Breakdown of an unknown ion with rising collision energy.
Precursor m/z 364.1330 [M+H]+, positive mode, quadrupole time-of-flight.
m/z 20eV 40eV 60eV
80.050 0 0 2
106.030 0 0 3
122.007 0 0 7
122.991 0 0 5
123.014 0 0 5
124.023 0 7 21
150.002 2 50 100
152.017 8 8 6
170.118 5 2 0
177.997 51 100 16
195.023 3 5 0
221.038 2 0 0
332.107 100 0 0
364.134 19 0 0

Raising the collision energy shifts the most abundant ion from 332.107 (C16H18N3O3S+) to 150.002 (C7H4NOS+).
FRAGMENTS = 332.107 C16H18N3O3S+, 177.997 C8H4NO2S+, 150.002 C7H4NOS+, 124.023 C6H6NS+
FORMULA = C17H21N3O4S
SMILES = COC(=O)N1CCC(C(C)NC(=O)c2cnc(-c3ccco3)s2)CC1
